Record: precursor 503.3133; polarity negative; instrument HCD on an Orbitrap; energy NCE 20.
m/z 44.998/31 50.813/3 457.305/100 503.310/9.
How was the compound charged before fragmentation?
[M+HCOO]-
Formula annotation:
C27H42N2O4
Class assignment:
Lipids and lipid-like molecules > Prenol lipids > Monoterpenoids
Annotated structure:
CC12CCC(C(=O)NCCCCCNC(=O)C34CCC(C)(C(=O)C3)C4(C)C)(CC1=O)C2(C)C
